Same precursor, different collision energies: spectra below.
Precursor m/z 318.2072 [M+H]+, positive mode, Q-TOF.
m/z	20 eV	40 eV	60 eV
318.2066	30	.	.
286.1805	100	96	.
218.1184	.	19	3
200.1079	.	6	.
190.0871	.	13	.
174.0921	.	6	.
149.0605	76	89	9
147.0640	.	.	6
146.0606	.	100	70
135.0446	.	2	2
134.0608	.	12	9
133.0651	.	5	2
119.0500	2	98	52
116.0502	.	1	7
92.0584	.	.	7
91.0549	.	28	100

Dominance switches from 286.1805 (C18H24NO2+) to 91.0549 (C7H7+) across the collision energy range.
- Write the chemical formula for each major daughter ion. 286.1805 C18H24NO2+; 218.1184 C13H16NO2+; 190.0871 C11H12NO2+; 149.0605 C9H9O2+; 146.0606 C9H8NO+; 134.0608 C8H8NO+; 119.0500 C8H7O+; 91.0549 C7H7+
- What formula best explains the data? C19H27NO3
- Putative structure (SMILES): COCc1ccccc1C(=O)N1CCC(OC2CCCC2)CC1
